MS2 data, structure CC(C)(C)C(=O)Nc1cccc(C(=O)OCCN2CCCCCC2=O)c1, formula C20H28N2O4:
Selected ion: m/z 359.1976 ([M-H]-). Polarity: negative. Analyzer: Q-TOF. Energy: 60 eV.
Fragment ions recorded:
strong (>30%): 100.0773 [C5H10NO-] 176.1077 [C11H14NO-] 175.1003 [C11H13NO-] 118.0298 [C7H4NO-]
medium (5-30%): 92.0513 [C6H6N-] 136.0394 [C7H6NO2-] 120.0455 [C7H6NO-]
weak (<5%): 91.0429 [C6H5N-]
